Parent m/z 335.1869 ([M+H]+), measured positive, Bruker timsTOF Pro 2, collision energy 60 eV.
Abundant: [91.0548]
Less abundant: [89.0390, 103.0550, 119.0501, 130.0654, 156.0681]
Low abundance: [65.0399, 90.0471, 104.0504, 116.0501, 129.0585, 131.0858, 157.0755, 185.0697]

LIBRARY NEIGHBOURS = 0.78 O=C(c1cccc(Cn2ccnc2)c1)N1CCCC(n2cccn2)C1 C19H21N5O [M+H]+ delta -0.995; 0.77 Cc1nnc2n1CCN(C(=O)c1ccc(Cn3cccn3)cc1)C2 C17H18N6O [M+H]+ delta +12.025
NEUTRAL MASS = 334.1794
FORMULA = C20H22N4O
SMILES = CC(C)N(Cc1ccccn1)C(=O)c1cccc(Cn2ccnc2)c1
